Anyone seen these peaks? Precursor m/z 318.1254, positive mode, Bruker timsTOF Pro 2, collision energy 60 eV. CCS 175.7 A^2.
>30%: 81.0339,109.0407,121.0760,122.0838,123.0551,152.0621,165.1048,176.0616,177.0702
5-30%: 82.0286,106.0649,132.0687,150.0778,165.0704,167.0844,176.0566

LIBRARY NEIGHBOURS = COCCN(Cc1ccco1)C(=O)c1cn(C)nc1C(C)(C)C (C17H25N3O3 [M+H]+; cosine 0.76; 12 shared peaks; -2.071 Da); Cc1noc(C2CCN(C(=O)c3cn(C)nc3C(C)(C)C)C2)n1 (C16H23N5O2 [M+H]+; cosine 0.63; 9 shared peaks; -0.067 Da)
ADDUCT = [M+Na]+
FORMULA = C14H21N3O2S
FRAGMENTS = 150.0778 C8H10N2O+, 132.0687 C8H8N2+, 123.0551 C6H7N2O+, 122.0838 C7H10N2+, 121.0760 C7H9N2+, 109.0407 C5H5N2O+, 106.0649 C7H8N+, 81.0339 C5H5O+
SMILES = COCc1csc(NC(=O)N2CCCC2C2CCC2)n1
